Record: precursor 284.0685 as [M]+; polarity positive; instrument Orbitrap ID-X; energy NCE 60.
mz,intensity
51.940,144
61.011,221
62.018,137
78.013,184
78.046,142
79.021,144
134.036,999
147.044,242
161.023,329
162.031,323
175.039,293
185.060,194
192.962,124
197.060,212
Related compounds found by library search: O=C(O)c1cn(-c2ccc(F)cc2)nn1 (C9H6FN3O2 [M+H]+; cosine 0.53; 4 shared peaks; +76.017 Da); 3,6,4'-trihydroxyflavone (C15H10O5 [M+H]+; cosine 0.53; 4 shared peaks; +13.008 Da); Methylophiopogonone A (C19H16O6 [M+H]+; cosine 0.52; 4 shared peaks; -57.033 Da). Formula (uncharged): C16H12O5. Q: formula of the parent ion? C16H12O5+. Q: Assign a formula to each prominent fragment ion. 197.060 C13H9O2+; 175.039 C10H7O3+; 162.031 C9H6O3+; 161.023 C9H5O3+; 147.044 C9H7O2+; 134.036 C8H6O2+; 78.046 C6H6+. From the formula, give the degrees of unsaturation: 11. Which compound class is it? Furanoisoflavonoids. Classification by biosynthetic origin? Shikimates and Phenylpropanoids; Isoflavonoids. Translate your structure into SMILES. Oc1ccc2c(c1)OCC1c3cc4c(cc3OC21)OCO4. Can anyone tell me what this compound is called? (-)-Maackiain. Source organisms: Sophora tonkinensis, Sophora tetraptera, Sophora mollis and others.
